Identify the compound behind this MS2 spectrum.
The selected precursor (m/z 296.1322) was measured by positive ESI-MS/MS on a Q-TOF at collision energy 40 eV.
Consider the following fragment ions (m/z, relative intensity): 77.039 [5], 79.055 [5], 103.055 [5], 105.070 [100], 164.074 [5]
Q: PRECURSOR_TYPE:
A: [M+H]+
Q: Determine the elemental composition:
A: C15H21NO3S
Q: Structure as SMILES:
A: Cc1cccc(CC(=O)N2CCS(=O)(=O)C(C)C2C)c1
